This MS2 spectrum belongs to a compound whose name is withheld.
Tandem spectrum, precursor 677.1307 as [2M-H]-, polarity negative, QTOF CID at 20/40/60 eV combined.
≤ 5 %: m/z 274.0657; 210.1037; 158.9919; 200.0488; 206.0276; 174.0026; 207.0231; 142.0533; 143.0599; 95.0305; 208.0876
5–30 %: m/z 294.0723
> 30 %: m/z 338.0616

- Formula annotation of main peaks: 338.0616 C14H13FN3O4S-; 274.0657 C13H12N3O2S-
- Looking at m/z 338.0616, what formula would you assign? C14H13FN3O4S-
- Empirical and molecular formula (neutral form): C14H14FN3O4S
- What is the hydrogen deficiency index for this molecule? 9
- What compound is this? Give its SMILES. O=C(O)c1ccc(F)c(S(=O)(=O)N2CCC(n3cccn3)C2)c1
